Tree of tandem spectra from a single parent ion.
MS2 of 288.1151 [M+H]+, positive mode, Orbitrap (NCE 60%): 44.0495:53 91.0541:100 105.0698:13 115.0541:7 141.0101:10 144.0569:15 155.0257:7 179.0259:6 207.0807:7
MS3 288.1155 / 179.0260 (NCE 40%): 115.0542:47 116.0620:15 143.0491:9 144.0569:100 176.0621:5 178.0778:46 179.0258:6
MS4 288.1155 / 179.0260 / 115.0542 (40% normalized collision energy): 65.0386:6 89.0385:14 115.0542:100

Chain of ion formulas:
C17H19ClNO+, minus C7H11N gives C10H8ClO+, minus CHClO gives C9H7+
Chemical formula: C17H18ClNO
Enter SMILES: CN1CCc2cc(Cl)c(O)cc2C(c2ccccc2)C1
What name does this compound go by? UNII-UGT5535REQ
